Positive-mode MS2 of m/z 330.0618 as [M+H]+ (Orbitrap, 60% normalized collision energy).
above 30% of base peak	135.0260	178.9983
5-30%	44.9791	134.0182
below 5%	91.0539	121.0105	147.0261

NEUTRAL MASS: 329.0544
PRECURSOR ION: C17H16NO2S2+
FRAGMENTS: 178.9983 C9H7S2+, 91.0539 C7H7+
FORMULA: C17H15NO2S2
RDBE: 11
GROUPS: amide; methoxy; benzene ring; thiophene
SMILES: COc1ccc(C(=O)NC(c2ccsc2)c2cccs2)cc1
